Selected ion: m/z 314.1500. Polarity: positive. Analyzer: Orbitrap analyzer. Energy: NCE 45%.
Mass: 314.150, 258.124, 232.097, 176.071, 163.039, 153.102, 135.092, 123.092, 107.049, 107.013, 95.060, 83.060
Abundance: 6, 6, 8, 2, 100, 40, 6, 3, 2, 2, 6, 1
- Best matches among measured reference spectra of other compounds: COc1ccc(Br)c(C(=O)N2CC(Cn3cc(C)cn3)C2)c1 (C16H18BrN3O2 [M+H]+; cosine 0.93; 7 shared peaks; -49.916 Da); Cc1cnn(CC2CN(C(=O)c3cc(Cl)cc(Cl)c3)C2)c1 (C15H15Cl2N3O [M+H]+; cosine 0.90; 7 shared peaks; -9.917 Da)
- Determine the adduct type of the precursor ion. [M+H]+
- Formula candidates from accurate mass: C17H19N3O3 (+0.3 ppm), C11H25Cl2N5O (-2.8 ppm), C12H20ClN7O (+3.0 ppm), C14H20FN3O4 (-3.4 ppm); 17 CHNOPSFCl formulas within 5 ppm
- What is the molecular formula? C17H19N3O3
- Top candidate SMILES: c12c(cccc1C(=O)N1CC(Cn3cc(C)cn3)C1)OCCO2
